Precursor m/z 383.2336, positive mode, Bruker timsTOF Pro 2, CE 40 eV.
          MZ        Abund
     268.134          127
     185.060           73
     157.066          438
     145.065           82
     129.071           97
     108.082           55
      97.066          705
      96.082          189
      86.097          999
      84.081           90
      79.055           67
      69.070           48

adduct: [M+H]+
neutral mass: 382.2256
precursor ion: C23H31N2O3+
fragments: 157.066 C11H9O+; 97.066 C6H9O+; 86.097 C5H12N+
diagnostic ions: 84.081 = tetrahydropyridinium (piperidine type)
formula: C23H30N2O3
rdbe: 10
groups: amide; tertiary amine; benzene ring; piperidine
smiles: O=C(COc1ccc2ccccc2c1)NCC1(N2CCCCC2)CCOCC1
name: 2-(naphthalen-2-yloxy)-N-{[4-(piperidin-1-yl)oxan-4-yl]methyl}acetamide
